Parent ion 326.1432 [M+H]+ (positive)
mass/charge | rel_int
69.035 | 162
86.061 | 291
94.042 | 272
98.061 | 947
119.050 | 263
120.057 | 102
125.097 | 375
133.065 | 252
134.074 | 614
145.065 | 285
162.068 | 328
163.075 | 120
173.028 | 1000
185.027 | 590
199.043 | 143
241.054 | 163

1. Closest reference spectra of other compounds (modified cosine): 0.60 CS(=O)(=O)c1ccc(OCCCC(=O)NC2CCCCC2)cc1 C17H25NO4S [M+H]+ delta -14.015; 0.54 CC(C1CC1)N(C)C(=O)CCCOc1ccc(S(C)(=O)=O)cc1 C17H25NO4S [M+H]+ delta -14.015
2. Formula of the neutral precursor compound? C16H23NO4S
3. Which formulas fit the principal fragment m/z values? 185.027 C8H9O3S+, 173.028 C7H9O3S+, 162.068 C10H10O2+, 145.065 C10H9O+, 134.074 C9H10O+, 125.097 C8H13O+, 98.061 C5H8NO+, 86.061 C4H8NO+
4. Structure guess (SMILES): CC1(C)CCN1C(=O)CCCOc1ccc(S(C)(=O)=O)cc1
5. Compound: 1-(2,2-dimethylazetidin-1-yl)-4-(4-methanesulfonylphenoxy)butan-1-one
6. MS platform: Bruker timsTOF Pro 2
7. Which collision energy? 40 eV
